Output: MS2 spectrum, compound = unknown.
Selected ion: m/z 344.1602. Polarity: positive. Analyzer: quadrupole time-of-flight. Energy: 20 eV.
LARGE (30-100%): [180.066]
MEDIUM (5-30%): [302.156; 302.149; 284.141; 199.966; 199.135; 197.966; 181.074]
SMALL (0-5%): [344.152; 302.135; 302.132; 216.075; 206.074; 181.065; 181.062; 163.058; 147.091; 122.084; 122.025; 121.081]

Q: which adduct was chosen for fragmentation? [M+H]+
What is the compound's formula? C18H21N3O4
Annotated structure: COCCn1cc(C(=O)Nc2ccccc2N(C)C(C)=O)ccc1=O
Identified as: 1-(2-methoxyethyl)-N-[2-(N-methylacetamido)phenyl]-6-oxo-1,6-dihydropyridine-3-carboxamide
